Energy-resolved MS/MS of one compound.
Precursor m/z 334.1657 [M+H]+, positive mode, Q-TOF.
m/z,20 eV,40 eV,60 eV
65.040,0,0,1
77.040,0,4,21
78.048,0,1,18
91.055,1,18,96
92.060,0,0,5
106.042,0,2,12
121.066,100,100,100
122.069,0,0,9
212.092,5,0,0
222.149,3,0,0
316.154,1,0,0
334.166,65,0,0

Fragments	121.066 C8H9O+; 106.042 C7H6O+; 91.055 C7H7+; 78.048 C6H6+; 77.040 C6H5+
Formula	C18H23NO5
Smiles	COc1cccc(CN(CC2CCCO2)C(=O)C2CC2C(=O)O)c1
Name	2-{[(3-methoxyphenyl)methyl][(oxolan-2-yl)methyl]carbamoyl}cyclopropane-1-carboxylic acid
